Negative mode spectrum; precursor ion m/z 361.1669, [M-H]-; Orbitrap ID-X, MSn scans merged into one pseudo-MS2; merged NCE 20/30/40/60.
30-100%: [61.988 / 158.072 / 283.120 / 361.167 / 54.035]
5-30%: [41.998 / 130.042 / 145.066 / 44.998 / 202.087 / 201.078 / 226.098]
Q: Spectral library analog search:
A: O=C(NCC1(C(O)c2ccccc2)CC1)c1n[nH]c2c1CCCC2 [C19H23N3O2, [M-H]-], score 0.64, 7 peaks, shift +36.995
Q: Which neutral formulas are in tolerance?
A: C21H22N4O2 (-0.3 ppm), C13H26N6O4S (+1.5 ppm), C14H22N10S (-2.2 ppm); 33 CHNOPSFCl formulas within 5 ppm
Q: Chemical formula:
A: C21H22N4O2
Q: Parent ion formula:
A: C21H21N4O2-
Q: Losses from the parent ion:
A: C6H6 (benzene) to 283.120
Q: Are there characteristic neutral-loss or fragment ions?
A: 41.998 = cyanate
Q: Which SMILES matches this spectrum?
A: c1ncccc1-c1nn(C)cc1C(=O)NCC1(C(O)c2ccccc2)CC1
